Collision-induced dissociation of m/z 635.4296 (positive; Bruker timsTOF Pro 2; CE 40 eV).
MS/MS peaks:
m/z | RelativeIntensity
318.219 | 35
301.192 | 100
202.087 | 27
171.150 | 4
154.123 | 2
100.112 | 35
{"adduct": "[2M+H]+", "formula": "C18H27N3O2", "smiles": "CC1CCCN(C(=O)CCNC(=O)C(C)(N)c2ccccc2)C1", "name": "2-amino-N-[3-(3-methylpiperidin-1-yl)-3-oxopropyl]-2-phenylpropanamide"}
